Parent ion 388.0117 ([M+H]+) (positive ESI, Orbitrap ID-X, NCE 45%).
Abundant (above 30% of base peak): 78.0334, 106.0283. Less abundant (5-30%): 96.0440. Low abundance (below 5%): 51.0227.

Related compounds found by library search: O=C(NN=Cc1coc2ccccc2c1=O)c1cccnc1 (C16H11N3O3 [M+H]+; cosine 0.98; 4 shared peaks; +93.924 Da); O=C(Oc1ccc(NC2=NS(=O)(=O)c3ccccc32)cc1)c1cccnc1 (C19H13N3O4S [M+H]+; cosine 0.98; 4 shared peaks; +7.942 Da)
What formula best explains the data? C17H14BrN3OS
Main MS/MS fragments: 106.0283 C6H4NO+; 78.0334 C5H4N+
Molecule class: Organosulfur compounds > Thioethers > Aryl thioethers
Functional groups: benzene ring; pyridine; pyrazole; aryl bromide
Connectivity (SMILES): Cc1nn(C(=O)c2cccnc2)c(C)c1Sc1ccc(Br)cc1
